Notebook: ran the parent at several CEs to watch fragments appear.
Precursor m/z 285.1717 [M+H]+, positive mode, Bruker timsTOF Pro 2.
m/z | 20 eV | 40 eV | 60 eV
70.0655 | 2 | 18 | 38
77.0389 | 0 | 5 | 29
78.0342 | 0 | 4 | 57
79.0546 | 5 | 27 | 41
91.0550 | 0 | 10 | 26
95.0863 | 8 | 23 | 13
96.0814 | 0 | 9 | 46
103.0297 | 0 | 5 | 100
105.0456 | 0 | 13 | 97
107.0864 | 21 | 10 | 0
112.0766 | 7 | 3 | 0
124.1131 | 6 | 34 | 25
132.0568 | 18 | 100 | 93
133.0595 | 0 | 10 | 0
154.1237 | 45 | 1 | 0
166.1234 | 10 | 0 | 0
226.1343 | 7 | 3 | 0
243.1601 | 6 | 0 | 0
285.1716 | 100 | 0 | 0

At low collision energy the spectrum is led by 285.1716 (C16H21N4O+); at high energy, 103.0297 (C6H3N2+) takes over.
Question: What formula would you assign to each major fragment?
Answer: 166.1234 C10H16NO+, 154.1237 C9H16NO+, 132.0568 C7H6N3+, 124.1131 C8H14N+, 107.0864 C8H11+, 105.0456 C6H5N2+, 103.0297 C6H3N2+, 96.0814 C6H10N+
Question: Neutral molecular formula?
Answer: C16H20N4O
Question: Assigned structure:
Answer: CC(=O)N1CCCC1C1CCCN1c1ncccc1C#N
